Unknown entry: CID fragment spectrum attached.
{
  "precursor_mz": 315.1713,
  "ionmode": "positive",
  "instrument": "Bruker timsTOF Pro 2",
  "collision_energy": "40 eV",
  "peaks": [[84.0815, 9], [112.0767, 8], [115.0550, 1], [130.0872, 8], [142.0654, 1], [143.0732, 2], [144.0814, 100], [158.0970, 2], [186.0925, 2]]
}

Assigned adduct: [M+H]+. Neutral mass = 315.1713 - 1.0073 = 314.1640 Da.
Got 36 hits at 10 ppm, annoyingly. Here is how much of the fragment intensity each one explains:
C11H22N8OS +0.9 ppm, 98%
C18H22N2O3 +3.1 ppm, 100%
C8H20F2N8O3 +4.4 ppm, 98%
C11H19FN8O2 +8.0 ppm, 99%
Record: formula C18H22N2O3; mass accuracy +3.1 ppm; RDBE 9; chosen by fragment support.
Main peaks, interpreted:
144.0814 C10H10N+, loss of C8H13NO3
130.0872 C6H12NO2+, loss of C12H11NO
112.0767 C6H10NO+, loss of C12H13NO2
84.0815 C5H10N+, loss of C13H13NO3
Substructures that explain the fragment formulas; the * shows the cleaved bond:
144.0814 *Cc1c[nH]c2c(C)cccc12
130.0872 *N1CCC(C)(C(=O)O)C1
84.0815 *N1CCC(*)(C)C1
Formula C18H22N2O3 - structure Cc1cccc2c(CCC(=O)N3CCC(C)(C(=O)O)C3)c[nH]c12.
